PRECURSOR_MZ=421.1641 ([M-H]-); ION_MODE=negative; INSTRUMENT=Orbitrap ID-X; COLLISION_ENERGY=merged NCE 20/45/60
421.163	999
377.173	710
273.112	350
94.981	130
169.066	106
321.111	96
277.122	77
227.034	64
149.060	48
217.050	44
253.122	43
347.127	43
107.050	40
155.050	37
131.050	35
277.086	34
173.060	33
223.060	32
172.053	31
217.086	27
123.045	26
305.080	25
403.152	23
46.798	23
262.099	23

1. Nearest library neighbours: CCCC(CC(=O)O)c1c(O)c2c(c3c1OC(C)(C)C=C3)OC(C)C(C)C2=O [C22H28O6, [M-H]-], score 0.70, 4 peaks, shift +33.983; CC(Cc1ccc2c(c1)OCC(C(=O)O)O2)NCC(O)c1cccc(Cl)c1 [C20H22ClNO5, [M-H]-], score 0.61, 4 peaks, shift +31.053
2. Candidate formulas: C14H28F2N2O10 (+0.4 ppm), C18H31O9P (+1.9 ppm), C29H26OS (+2.2 ppm), C13H23F5N6O4 (+3.0 ppm), C25H26O6 (-3.7 ppm); 84 CHNOPSFCl formulas within 5 ppm
3. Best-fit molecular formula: C25H26O6
4. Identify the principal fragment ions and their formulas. 377.173 C24H25O4-, 321.111 C20H17O4-, 277.122 C19H17O2-, 273.112 C16H17O4-, 253.122 C17H17O2-, 217.050 C12H9O4-, 169.066 C12H9O-, 149.060 C9H9O2-
5. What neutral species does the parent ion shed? CO2 (carbon dioxide) to 377.173
6. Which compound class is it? 1-benzopyrans
7. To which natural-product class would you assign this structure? Shikimates and Phenylpropanoids / Coumarins / Pyranocoumarins
8. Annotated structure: CC1Oc2c(c(O)c3c(c2C(CC(=O)O)c2ccccc2)OC(C)(C)C=C3)C(=O)C1C
9. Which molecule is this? 3-[(7S,8S)-5-hydroxy-2,2,7,8-tetramethyl-6-oxo-7,8-dihydropyrano[3,2-g]chromen-10-yl]-3-phenylpropanoic acid
10. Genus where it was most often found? Calophyllum
